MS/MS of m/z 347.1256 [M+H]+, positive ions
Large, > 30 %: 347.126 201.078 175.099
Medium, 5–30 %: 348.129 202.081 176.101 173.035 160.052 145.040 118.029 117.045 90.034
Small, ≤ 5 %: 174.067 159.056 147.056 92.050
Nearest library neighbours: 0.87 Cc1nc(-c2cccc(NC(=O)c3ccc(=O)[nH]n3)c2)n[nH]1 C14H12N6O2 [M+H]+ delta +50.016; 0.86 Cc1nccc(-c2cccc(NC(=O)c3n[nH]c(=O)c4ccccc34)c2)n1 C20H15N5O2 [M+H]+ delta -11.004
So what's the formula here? C18H14N6O2
Assign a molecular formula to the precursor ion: C18H15N6O2+
Assigned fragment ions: 201.078 C10H9N4O+, 175.099 C9H11N4+, 173.035 C9H5N2O2+, 160.052 C8H6N3O+, 145.040 C8H5N2O+, 118.029 C7H4NO+, 117.045 C7H5N2+, 90.034 C6H4N+
Which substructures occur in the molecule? amide; benzene ring
SMILES: n1ncn(C)c1-c1cccc(NC(=O)c2n[nH]c(=O)c3ccccc23)c1
Best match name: N-[3-(4-methyl-4H-1,2,4-triazol-3-yl)phenyl]-4-oxo-3,4-dihydrophthalazine-1-carboxamide
Instrument: Bruker timsTOF Pro 2
Energy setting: stepped 20/40/60 eV
Collision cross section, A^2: 189.7
